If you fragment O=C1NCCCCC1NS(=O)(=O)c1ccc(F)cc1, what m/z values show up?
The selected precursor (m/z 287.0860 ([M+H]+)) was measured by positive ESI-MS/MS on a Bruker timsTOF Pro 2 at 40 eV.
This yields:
m/e          Intensity    Ion
75.023       88           C6H3+
84.081       999          C5H10N+
95.030       975          C6H4F+
111.092      68           C6H11N2+
115.002      280          C5H4FS+
123.036      101
142.997      793          C6H4FOS+
158.991      143          C6H4FO2S+
